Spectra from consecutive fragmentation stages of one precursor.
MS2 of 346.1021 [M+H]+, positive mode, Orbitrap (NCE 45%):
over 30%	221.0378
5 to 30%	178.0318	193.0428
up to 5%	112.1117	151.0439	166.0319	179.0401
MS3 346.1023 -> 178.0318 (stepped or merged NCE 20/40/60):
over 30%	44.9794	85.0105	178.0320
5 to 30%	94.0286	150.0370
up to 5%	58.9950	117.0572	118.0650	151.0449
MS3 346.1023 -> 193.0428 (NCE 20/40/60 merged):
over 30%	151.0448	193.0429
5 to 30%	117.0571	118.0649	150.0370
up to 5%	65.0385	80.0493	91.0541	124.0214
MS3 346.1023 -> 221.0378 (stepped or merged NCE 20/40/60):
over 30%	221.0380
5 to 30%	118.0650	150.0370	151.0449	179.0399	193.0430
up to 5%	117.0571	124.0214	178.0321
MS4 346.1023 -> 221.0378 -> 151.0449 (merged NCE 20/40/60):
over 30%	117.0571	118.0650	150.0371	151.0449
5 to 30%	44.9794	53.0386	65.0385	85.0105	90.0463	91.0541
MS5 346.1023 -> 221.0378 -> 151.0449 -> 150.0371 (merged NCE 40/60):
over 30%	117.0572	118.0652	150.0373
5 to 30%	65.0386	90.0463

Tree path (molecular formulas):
C17H17FN3O2S+ -(C8H9FN2O)-> C9H8NOS+
C17H17FN3O2S+ -(C8H8FNO)-> C9H9N2OS+
C17H17FN3O2S+ -(C7H8FN)-> C10H9N2O2S+ -(C2NO2)-> C8H9NS+ -(H)-> C8H8NS+
Question: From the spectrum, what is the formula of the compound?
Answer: C17H16FN3O2S
Question: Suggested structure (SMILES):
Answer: Cc1nc(-c2ccco2)sc1CNC(=O)NCc1ccc(F)cc1
